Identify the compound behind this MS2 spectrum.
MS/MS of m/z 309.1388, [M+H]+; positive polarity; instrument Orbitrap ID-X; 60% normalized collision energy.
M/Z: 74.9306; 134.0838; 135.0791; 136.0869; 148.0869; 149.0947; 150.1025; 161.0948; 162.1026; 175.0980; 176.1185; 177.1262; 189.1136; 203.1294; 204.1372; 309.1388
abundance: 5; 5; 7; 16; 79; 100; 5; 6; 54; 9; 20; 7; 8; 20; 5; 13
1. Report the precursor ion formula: C14H21N4O2S+
2. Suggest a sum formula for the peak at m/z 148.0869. C8H10N3+
3. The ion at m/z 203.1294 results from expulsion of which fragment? C3H6O2S
4. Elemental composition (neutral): C14H20N4O2S
5. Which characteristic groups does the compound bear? aniline nitrogen; sulfonamide; piperazine; pyrimidine
6. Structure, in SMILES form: O=S(=O)(C1CC1)N1CCN(c2ncnc3c2CCC3)CC1
